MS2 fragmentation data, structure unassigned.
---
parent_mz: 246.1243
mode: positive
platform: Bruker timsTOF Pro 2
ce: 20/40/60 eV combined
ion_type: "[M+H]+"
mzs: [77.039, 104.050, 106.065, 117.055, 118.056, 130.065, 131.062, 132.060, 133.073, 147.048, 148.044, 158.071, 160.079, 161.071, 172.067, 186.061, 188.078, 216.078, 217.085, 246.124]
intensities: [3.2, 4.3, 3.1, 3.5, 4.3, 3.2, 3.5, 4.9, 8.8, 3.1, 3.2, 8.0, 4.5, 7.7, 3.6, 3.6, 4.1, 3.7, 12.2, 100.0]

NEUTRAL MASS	245.1164
PRECURSOR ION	C13H16N3O2+
NEUTRAL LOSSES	C4H8O2 (C4H8O2) to 158.071
DIAGNOSTIC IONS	77.039 = phenyl
FORMULA	C13H15N3O2
RDBE	8
SMILES	CCc1[nH]n(C)c(=N)c1-c1ccc2c(c1)OCO2
